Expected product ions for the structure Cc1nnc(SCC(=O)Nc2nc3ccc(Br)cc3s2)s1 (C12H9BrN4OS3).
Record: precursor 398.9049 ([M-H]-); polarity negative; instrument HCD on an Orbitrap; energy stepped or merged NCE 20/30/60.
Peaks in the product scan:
57.9750/34
78.9180/13
130.9735/29
226.9274/100
324.9211/14
398.9040/11
